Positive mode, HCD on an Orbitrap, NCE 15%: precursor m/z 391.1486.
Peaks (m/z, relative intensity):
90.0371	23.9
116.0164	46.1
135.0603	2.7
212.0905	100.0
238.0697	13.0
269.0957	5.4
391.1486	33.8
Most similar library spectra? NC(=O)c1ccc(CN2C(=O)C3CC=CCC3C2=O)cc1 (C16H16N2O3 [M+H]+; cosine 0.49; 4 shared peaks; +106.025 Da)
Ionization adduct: [M+H]+
Neutral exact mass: 390.1413
Give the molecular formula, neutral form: C20H23FN2O3S
Peak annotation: 269.0957 C12H17N2O3S+, 238.0697 C12H13FNOS+, 212.0905 C11H15FNS+, 116.0164 C4H6NOS+, 90.0371 C3H8NS+
Does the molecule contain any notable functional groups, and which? methoxy, urea, thioether, benzene ring, aryl fluoride
Structure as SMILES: COc1ccc(NC(=O)N2CCSC(c3ccccc3F)CC2)cc1OC
